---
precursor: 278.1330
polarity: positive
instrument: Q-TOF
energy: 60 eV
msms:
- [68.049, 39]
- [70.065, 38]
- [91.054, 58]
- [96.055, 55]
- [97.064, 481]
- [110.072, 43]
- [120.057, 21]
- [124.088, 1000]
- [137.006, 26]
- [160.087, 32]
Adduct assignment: [M+H]+
Candidate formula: C14H19N3OS
How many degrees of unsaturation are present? 7
Predicted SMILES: CCSc1ccccc1OCc1nnc(C)n1CC
